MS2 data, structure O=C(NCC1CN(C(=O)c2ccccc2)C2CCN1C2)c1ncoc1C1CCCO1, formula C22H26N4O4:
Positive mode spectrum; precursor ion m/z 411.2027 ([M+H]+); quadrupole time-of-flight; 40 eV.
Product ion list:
105.034 ... 999 (C7H5O+); 108.081 ... 200 (C7H10N+); 120.045 ... 97 (C7H6NO+); 166.050 ... 572 (C8H8NO3+); 183.077 ... 148 (C8H11N2O3+); 191.118 ... 128 (C11H15N2O+); 221.093 ... 124 (C11H13N2O3+); 229.134 ... 349 (C14H17N2O+); 261.134 ... 112 (C13H17N4O2+); 278.138 ... 113; 365.160 ... 159 (C20H21N4O3+); 411.202 ... 280 (C22H27N4O4+)
